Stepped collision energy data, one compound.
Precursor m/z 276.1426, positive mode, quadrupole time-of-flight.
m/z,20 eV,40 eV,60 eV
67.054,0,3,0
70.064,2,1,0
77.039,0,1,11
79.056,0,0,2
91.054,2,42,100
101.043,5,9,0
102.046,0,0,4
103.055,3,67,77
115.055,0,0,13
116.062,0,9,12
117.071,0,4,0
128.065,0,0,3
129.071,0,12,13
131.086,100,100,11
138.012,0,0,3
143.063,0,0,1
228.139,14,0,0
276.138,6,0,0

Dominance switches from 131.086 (C10H11+) to 91.054 (C7H7+) across the collision energy range.
1. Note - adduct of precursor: [M+H-H2O]+
2. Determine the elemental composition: C16H23NO2S
3. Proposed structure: CSCC(C)(O)CNC(=O)C1(c2ccccc2)CCC1
